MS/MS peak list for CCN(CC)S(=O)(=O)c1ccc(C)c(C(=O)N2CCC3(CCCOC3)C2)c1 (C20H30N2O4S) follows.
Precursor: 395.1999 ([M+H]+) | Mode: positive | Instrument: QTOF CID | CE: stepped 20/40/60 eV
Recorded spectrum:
- high, over 30%: 395.201
- mid, 5 to 30%: 91.055	119.050	135.045	183.011	254.085	258.149	274.144
